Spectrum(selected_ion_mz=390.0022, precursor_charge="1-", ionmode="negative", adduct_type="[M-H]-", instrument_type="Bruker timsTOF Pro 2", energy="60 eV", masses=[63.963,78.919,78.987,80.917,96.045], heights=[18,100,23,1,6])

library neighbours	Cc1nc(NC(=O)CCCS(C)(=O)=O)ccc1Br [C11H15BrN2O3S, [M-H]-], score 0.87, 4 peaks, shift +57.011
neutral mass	391.0089
formula	C14H18BrNO5S
precursor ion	C14H17BrNO5S-
fragments	96.045 C5H6NO-, 78.987 CH3O2S-, 78.919 Br-, 63.963 O2S-
diagnostic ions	78.919 = bromide
rdbe	6
name	3-bromo-N-(1,1-dioxo-1lambda6-thiolan-3-yl)-4-ethoxy-5-methoxybenzamide
smiles	CCOc1c(Br)cc(C(=O)NC2CCS(=O)(=O)C2)cc1OC
